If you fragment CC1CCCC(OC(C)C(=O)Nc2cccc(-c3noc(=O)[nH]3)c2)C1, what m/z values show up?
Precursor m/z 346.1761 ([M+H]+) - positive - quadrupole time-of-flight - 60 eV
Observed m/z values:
n	m/z	intensidad	asignación
1	90.0341	66	C6H4N+
2	91.0544	68
3	92.0498	69	C6H6N+
4	93.0570	44	C6H7N+
5	105.0453	27
6	106.0659	28
7	116.0500	82	C8H6N+
8	117.0446	38	C7H5N2+
9	117.0565	76
10	118.0524	66	C7H6N2+
11	118.0652	100	C8H8N+
12	119.0602	21	C7H7N2+
13	119.0731	69	C8H9N+
14	133.0770	35
15	134.0717	38	C7H8N3+
16	143.0613	35
17	145.0763	26
18	160.0878	76
19	176.0445	24
20	204.0763	43	C10H10N3O2+
Collision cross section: 203.0
